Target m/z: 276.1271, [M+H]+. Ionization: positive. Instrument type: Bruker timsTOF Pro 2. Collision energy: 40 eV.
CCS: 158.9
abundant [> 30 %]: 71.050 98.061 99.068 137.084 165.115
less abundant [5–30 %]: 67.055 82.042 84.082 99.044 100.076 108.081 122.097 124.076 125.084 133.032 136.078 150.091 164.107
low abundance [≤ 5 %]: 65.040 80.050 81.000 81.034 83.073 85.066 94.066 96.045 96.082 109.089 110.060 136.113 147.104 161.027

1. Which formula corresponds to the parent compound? C12H21NO4S
2. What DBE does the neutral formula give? 3
3. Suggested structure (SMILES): COC1CCCC1NC(=O)C1(S(C)(=O)=O)CCC1
